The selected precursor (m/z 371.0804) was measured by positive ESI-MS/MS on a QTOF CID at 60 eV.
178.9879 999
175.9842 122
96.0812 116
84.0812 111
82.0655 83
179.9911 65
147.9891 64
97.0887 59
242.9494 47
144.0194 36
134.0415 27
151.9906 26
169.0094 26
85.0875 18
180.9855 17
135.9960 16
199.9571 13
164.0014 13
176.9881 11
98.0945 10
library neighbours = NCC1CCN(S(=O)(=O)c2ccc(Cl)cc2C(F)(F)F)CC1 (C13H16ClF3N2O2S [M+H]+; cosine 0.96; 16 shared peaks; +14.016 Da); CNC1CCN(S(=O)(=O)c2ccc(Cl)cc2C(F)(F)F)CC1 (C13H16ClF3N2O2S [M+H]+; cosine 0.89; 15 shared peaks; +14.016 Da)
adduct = [M+H]+
neutral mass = 370.0730
formula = C14H18ClF3N2O2S
precursor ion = C14H19ClF3N2O2S+
smiles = CNCC1CCN(S(=O)(=O)c2ccc(Cl)cc2C(F)(F)F)CC1
name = ({1-[4-chloro-2-(trifluoromethyl)benzenesulfonyl]piperidin-4-yl}methyl)(methyl)amine
